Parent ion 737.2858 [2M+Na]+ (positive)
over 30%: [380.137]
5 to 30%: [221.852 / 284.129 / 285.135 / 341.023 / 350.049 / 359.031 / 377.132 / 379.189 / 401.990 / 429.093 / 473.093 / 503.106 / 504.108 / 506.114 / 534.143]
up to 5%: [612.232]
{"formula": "C16H21F2N3O4", "smiles": "C(F)(F)COc1cccc(C(=O)N2CCCCC2COC(=O)NC)n1", "instrument": "Bruker timsTOF Pro 2", "collision_energy": "stepped 20/40/60 eV", "ccs": "247.8"}
